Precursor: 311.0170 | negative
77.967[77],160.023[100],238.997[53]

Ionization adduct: [M-H]-. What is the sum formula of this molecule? C12H12N2O4S2. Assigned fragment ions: 238.997 C9H7N2O2S2-, 160.023 C9H6NS-, 77.967 NO2S-. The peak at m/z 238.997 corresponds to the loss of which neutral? C3H4O2. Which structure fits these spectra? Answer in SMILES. CC(NS(=O)(=O)c1csc(-c2ccccc2)n1)C(=O)O. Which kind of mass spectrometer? Bruker timsTOF Pro 2. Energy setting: 40 eV. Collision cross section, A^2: 168.0.
